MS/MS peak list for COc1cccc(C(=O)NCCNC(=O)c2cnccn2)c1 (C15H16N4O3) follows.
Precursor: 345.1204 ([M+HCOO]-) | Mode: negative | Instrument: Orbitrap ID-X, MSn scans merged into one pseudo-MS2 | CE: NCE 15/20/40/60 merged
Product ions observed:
41.998 100
44.998 18
79.030 3
122.036 30
150.056 16
299.115 66
